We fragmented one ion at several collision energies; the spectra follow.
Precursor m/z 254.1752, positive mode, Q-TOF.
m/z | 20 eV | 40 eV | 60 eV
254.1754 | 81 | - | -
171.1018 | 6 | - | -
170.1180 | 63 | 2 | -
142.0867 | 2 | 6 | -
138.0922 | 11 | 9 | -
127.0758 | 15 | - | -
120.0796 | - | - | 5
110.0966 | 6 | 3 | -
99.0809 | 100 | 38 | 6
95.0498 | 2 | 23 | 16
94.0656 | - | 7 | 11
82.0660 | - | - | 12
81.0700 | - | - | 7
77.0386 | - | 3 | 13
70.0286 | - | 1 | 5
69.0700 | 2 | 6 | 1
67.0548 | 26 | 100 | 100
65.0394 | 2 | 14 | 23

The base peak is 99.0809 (C6H11O+) when the collision energy is low and 67.0548 (C5H7+) when it is high.
Adduct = [M+H]+
Fragments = 170.1180 C9H16NO2+, 138.0922 C8H12NO+, 127.0758 C7H11O2+, 99.0809 C6H11O+, 95.0498 C6H7O+, 94.0656 C6H8N+, 82.0660 C5H8N+, 77.0386 C6H5+
Formula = C14H23NO3
Smiles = COCC1(C(=O)N2CCOCC3(CC3)C2)CCC1
